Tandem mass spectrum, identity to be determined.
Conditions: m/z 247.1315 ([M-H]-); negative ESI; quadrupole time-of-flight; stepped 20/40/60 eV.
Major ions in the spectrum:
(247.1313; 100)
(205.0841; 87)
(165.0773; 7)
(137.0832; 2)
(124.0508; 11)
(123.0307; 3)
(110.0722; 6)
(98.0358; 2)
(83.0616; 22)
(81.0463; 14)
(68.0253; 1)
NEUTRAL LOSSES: C3H6 (propene) to 205.0841
FORMULA: C11H16N6O
SMILES: CC(C)n1ncnc1CNC(=O)c1ccnn1C
